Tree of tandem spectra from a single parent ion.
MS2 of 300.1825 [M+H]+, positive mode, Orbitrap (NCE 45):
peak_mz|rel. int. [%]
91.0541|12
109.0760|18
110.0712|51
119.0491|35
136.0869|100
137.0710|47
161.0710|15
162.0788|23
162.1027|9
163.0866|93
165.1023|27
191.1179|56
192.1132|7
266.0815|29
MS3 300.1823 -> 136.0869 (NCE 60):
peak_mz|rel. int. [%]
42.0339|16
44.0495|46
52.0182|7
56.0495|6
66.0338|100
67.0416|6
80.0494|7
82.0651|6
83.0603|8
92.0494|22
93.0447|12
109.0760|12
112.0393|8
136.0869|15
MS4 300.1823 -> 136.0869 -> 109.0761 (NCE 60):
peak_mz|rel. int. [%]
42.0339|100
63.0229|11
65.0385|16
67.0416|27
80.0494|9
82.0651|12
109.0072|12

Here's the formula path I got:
C16H22N5O+ -(C9H12N2O)-> C7H10N3+ -(CHN)-> C6H9N2+
{"formula": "C16H21N5O", "smiles": "c1(OCC)cccnc1N1CCN(c2cc(C)ncn2)CC1"}
